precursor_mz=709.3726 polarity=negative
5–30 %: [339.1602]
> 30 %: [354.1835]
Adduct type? [2M-H]-
Mass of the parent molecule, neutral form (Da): 355.1896
Candidate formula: C20H25N3O3
Instrument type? Bruker timsTOF Pro 2
CE: 40 eV
Collision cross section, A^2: 260.1
